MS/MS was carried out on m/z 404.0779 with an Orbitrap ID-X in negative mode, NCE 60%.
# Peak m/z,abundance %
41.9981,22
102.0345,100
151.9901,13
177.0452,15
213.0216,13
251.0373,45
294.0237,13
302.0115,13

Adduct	[M-H]-
Candidate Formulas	C15H20F5NO2S2 (-1.0 ppm), C20H15ClF3N3O (-1.0 ppm), C9H20ClF4N5O4S (-2.2 ppm); 96 CHNOPSFCl formulas within 5 ppm
Formula	C20H15ClF3N3O
Fragments	251.0373 C15H8ClN2-, 177.0452 C12H5N2-, 151.9901 C7H3ClNO-, 102.0345 C7H4N-, 41.9981 CNO-
Diagnostic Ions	41.9981 = cyanate
Rdbe	13
Groups	nitrile; urea; benzene ring; trifluoromethyl; aryl chloride
Smiles	N#Cc1ccc(C2(C3CC3)c3cc(Cl)ccc3NC(=O)N2CC(F)(F)F)cc1
